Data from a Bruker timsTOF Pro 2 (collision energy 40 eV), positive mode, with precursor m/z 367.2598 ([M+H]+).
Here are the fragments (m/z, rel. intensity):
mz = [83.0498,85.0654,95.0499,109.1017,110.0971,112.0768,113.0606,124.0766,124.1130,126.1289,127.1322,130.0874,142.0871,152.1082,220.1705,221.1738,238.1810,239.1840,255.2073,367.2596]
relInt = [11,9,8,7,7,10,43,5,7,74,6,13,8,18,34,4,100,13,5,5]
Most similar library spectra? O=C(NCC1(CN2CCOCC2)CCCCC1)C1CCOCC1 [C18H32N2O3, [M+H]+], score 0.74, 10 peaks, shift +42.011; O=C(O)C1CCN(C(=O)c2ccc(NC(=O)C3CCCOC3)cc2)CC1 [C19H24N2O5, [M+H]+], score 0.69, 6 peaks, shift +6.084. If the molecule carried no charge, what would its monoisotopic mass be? 366.2519. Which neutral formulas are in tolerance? C20H34N2O4 (+1.8 ppm), C18H39FN2S2 (-3.7 ppm), C20H37ClF2O (+6.6 ppm), C18H33F3N2O2 (+8.5 ppm), C16H30N8O2 (+9.2 ppm); 27 CHNOPSFCl formulas within 10 ppm. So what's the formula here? C20H34N2O4. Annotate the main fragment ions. 238.1810 C14H24NO2+, 126.1289 C8H16N+, 113.0606 C6H9O2+. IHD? 5. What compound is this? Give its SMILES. CC1CC(C(=O)NC(C)(C)C2CCN(C(=O)C3COC(C)C3)CC2)CO1.
